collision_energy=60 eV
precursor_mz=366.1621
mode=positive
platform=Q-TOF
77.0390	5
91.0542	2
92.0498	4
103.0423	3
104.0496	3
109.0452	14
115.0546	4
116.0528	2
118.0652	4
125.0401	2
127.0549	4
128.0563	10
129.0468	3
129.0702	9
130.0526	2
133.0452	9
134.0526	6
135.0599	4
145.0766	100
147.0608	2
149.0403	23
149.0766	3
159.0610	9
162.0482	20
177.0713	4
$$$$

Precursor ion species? [M+H]+
Which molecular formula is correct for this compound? C21H20FN3O2
Please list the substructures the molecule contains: amide, benzene ring, imidazole, aryl fluoride
Top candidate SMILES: c1cc(F)cc2c1OCCC21CC1C(=O)NCc1nc2ccccc2n1C
